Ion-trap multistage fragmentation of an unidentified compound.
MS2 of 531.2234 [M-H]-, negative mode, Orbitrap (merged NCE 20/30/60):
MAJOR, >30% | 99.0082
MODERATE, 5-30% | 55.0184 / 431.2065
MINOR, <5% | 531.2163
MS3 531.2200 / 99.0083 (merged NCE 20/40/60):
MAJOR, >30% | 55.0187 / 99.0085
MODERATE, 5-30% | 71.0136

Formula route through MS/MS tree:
C28H35O10-, minus C24H32O7 gives C4H3O3-
FORMULA: C28H36O10
SMILES: C=C1CCC2C(C)(COC(=O)CCC(=O)O)C(OC(=O)CCC(=O)O)CCC2(C)C1C=CC1=CCOC1=O
NAME: Dehydroandrographolide succinate
